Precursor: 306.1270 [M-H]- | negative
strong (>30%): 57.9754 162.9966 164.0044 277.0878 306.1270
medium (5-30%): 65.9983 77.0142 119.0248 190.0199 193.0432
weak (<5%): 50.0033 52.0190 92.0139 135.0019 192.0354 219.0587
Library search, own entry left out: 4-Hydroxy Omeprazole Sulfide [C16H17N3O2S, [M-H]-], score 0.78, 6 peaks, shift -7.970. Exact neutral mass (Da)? 307.1354. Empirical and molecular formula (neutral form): C15H21N3O2S. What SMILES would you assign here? CCOc1ccc2nc(SCCN3CCOCC3)[nH]c2c1. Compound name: Fabomotizole. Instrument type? Orbitrap ID-X, MSn scans merged into one pseudo-MS2. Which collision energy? stepped or merged NCE 20/30/40/60.
